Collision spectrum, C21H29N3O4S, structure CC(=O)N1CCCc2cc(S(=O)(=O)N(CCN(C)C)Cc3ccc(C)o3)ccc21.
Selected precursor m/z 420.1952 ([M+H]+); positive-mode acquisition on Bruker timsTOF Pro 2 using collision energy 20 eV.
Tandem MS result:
mz;rel_int;annotation
95.0495;1000;C6H7O+
324.1377;34;C15H22N3O3S+
326.1537;664;C15H24N3O3S+
328.1523;60;
420.1959;383;C21H30N3O4S+
Collision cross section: 202.8
